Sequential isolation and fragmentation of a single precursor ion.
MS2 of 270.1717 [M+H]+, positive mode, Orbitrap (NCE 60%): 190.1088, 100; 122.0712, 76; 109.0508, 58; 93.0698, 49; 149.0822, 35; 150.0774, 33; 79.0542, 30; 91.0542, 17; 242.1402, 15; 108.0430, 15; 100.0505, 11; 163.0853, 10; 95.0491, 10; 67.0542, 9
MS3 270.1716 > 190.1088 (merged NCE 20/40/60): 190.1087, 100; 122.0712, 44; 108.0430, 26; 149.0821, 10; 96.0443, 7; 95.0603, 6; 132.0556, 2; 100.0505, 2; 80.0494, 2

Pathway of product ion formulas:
C15H20N5+ -(C6H8)-> C9H12N5+
Q: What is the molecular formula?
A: C15H19N5
Q: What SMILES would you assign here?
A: N(CC1CC2C=CC1CC2)c1cc2nncn2c(C)n1
